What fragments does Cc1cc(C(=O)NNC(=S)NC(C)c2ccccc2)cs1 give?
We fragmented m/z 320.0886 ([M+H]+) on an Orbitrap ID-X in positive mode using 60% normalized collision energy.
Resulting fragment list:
high, above 30% of base peak: [99.026 [C5H7S+]	105.070 [C8H9+]	125.005 [C6H5OS+]]
mid, 5-30%: [59.024 [CH3N2O+]	97.010 [C5H5S+]]
low, below 5%: [53.038	79.054 [C6H7+]	103.054 [C8H7+]	157.043 [C6H9N2OS+]]
